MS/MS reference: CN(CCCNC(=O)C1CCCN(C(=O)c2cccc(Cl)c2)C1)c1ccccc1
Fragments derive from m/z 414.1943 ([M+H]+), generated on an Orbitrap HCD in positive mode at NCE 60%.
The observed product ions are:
High, >30%: 138.9946 [C7H4ClO+]
Mid, 5-30%: 124.0757 [C7H10NO+] 152.1071 [C9H14NO+] 126.0912 [C7H12NO+]
Low, <5%: 112.0756 [C6H10NO+] 69.0332 [C4H5O+] 95.0490 [C6H7O+] 249.0797 [C13H14ClN2O+] 307.1224 58.0649 [C3H8N+] 98.0599 [C5H8NO+]
